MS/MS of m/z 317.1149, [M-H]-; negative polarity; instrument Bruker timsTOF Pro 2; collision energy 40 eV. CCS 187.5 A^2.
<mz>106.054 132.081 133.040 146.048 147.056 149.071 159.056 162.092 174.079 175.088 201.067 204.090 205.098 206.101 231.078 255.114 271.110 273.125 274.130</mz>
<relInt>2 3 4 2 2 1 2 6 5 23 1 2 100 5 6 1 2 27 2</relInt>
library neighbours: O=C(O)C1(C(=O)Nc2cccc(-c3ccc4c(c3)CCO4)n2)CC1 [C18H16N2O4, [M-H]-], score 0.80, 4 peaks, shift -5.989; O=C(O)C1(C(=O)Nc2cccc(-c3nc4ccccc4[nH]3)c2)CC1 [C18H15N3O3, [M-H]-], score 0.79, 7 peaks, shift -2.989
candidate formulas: C11H21F3N2O3S (-1.0 ppm), C16H18N2O5 (+1.9 ppm), C13H22ClF3O3 (+3.8 ppm), C16H18F4O2 (-6.7 ppm), C16H19ClN4O (-8.1 ppm); 55 CHNOPSFCl formulas within 10 ppm
formula: C16H18N2O5
fragments: 273.125 C15H17N2O3-; 231.078 C12H11N2O3-; 205.098 C11H13N2O2-; 175.088 C10H11N2O-; 162.092 C10H12NO-
smiles: O=C(Nc1ccc(NC(=O)C2(C(=O)O)CC2)cc1)C1CCCO1
